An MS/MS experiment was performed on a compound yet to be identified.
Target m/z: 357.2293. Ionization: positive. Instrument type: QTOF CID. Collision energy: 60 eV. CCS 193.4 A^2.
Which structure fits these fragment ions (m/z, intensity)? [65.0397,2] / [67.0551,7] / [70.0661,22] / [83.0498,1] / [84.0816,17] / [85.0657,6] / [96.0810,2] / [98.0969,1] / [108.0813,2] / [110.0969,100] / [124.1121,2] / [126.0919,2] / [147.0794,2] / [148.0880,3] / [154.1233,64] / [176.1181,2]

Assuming [M+H]+, what neutral mass results? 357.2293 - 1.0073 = 356.2220 Da.
formula_candidates=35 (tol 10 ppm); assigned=C20H28N4O2; error=+2.2 ppm; rdbe=9
Formulas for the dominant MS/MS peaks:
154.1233 C9H16NO+, loss of C11H13N3O
110.0969 C7H12N+, loss of C13H17N3O2
85.0657 C5H9O+, loss of C15H20N4O
84.0816 C5H10N+, loss of C15H19N3O2
70.0661 C4H8N+, loss of C16H21N3O2; pyrrolinium (proline/pyrrolidine immonium)
67.0551 C5H7+, loss of C15H22N4O2
Verdict: c1(NC(=O)C2CCCN2C2CCOCC2)nc2cc(C)ccc2n1CC (formula C20H28N4O2).
